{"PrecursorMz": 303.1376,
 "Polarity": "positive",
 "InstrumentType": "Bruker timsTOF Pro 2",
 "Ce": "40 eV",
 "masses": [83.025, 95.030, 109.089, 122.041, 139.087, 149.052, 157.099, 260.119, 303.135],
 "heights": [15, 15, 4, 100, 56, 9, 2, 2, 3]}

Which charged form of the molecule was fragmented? [M+H]+
Propose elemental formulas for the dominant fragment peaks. 139.087 C7H11N2O+, 95.030 C6H4F+, 83.025 C3H3N2O+
Neutral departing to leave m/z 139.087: C7H5FN4
Give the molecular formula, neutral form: C14H15FN6O
Unsaturation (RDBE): 10
Identify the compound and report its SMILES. CC(C)(C)c1nc(Cn2nnc(-c3cccc(F)c3)n2)no1
